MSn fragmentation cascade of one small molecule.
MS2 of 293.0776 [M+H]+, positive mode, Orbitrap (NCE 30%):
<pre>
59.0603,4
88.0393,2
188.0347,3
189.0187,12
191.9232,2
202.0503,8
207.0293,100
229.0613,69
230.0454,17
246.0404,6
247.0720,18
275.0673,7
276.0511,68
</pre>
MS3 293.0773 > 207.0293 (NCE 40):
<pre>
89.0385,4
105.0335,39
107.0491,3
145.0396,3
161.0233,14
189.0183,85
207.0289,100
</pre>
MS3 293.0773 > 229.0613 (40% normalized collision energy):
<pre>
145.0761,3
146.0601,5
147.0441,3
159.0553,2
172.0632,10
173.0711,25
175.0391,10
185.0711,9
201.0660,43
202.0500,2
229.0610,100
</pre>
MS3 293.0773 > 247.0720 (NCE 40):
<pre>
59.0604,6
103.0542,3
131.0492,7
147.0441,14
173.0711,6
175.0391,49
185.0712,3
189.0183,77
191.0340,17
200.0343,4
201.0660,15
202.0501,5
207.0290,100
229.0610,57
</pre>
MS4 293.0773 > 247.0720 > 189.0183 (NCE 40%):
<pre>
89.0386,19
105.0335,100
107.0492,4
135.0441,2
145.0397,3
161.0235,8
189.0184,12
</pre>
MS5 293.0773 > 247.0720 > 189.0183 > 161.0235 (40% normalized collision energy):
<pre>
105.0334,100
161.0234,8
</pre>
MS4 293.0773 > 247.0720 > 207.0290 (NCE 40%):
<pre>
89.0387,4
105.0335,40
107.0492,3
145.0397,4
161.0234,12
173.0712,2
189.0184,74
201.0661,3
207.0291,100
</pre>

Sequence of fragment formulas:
C13H13N2O6+ -(CH4O3)-> C12H9N2O3+
C13H13N2O6+ -(CH2O2)-> C12H11N2O4+ -(C2H6N2)-> C10H5O4+ -(CO)-> C9H5O3+
Q: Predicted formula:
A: C13H12N2O6
Q: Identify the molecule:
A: HADA
Q: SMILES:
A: NC(CNC(=O)c1cc2ccc(O)cc2oc1=O)C(=O)O
